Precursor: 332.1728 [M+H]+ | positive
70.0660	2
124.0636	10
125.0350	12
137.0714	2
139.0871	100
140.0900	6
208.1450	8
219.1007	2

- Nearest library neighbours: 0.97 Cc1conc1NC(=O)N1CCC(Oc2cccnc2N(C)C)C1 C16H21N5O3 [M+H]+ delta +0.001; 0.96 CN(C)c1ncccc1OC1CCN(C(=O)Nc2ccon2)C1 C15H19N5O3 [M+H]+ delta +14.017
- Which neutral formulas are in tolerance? C13H22FN5O4 (-0.2 ppm), C16H21N5O3 (+3.3 ppm), C10H22N9O2P (+6.4 ppm), C13H22F5N3O (-8.4 ppm); 35 CHNOPSFCl formulas within 10 ppm
- what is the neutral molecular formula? C16H21N5O3
- Precursor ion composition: C16H22N5O3+
- Formula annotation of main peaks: 208.1450 C11H18N3O+; 139.0871 C7H11N2O+; 125.0350 C5H5N2O2+
- Inferred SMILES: Cc1cc(NC(=O)N2CCC(Oc3cccnc3N(C)C)C2)no1
- Instrument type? Bruker timsTOF Pro 2
- CE: 40 eV
- CCS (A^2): 172.0
